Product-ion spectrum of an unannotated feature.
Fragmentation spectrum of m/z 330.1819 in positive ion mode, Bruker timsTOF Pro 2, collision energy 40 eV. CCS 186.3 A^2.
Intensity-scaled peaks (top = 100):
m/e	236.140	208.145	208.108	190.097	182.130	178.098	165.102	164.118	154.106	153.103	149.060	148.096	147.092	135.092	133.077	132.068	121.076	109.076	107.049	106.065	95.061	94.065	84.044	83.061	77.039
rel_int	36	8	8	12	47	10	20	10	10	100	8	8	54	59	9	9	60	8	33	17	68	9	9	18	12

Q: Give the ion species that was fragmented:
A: [M+H]+
Q: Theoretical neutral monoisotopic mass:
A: 329.1739
Q: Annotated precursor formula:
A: C18H24N3O3+
Q: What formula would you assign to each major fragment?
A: 236.140 C12H18N3O2+; 182.130 C9H16N3O+; 153.103 C8H13N2O+; 147.092 C9H11N2+; 135.092 C8H11N2+; 121.076 C7H9N2+; 107.049 C7H7O+; 95.061 C5H7N2+
Q: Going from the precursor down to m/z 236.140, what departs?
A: C6H6O
Q: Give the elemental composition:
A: C18H23N3O3
Q: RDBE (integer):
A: 9
Q: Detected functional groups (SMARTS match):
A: amide; alcohol; benzene ring; pyrrolidine; pyrazole
Q: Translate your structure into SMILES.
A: Cn1cc(C2CN(C(=O)CCOc3ccccc3)CC2CO)cn1
